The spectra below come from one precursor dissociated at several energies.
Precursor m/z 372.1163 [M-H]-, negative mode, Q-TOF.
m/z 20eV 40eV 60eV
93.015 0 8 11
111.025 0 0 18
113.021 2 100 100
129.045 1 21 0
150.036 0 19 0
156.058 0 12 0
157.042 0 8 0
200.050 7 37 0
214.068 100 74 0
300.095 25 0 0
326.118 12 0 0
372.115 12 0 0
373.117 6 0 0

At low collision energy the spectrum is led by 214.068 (C10H10F2NO2-); at high energy, 113.021 (C6H3F2-) takes over.
FRAGMENTS: 300.095 C16H12F2N3O-, 214.068 C10H10F2NO2-, 150.036 C8H5FNO-, 129.045 C8H5N2-, 113.021 C6H3F2-, 93.015 C6H2F-
FORMULA: C19H17F2N3O3
SMILES: c12cccnc1[nH]cc2CC(=O)N(CCC(=O)O)Cc1cccc(F)c1F
